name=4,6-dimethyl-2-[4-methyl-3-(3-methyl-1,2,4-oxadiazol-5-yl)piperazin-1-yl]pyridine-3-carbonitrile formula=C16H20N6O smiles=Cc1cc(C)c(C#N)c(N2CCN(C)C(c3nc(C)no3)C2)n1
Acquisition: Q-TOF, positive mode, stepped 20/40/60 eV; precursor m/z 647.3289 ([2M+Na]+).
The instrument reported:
ProductMz	Relative intensity (%)
186.101	2.4
229.144	22.5
251.127	44.1
335.160	100.0
